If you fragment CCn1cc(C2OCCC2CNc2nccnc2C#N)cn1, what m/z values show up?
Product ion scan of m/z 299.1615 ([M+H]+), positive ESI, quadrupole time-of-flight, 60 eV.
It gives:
Abundant [above 30% of base peak] | 79.0297, 106.0405, 107.0601, 121.0774, 133.0518
Less abundant [5-30%] | 81.0451, 94.0659, 104.0251
CCS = 168.2
